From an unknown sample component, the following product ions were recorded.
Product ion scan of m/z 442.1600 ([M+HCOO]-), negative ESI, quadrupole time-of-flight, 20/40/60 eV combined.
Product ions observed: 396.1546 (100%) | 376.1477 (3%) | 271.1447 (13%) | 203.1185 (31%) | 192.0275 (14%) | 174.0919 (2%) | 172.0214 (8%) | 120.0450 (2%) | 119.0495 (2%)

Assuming [M+HCOO]-, what neutral mass results? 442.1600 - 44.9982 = 397.1618 Da.
Q: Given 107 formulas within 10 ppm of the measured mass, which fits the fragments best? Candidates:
C14H20FN9O4 -1.1 ppm, 100%
C19H22F3N3O3 +1.2 ppm, 100%
C17H19N9O3 +1.8 ppm, 100%
Product-ion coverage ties C19H22F3N3O3 with C17H19N9O3; formula assigned as C19H22F3N3O3 (+1.2 ppm, RDBE 9).
Top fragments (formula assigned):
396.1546 C19H21F3N3O3-, loss of formic acid from the adduct (CH2O2)
271.1447 C16H19N2O2-, loss of C4H4F3NO3
203.1185 C12H15N2O-, loss of C8H8F3NO4
192.0275 C7H5F3NO2-, loss of C13H18N2O3
172.0214 C7H4F2NO2-, loss of C13H19FN2O3
Observed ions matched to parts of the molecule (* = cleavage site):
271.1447 *CC(C*)C(=O)N1CCC(NC(=O)c2ccccc2)CC1
203.1185 *N1CCC(NC(=O)c2ccccc2)CC1
192.0275 *C(=O)C1CC(=O)N(CC(F)(F)F)C1
The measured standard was N-{1-[5-oxo-1-(2,2,2-trifluoroethyl)pyrrolidine-3-carbonyl]piperidin-4-yl}benzamide (C19H22F3N3O3), SMILES O=C(NC1CCN(C(=O)C2CC(=O)N(CC(F)(F)F)C2)CC1)c1ccccc1.
Other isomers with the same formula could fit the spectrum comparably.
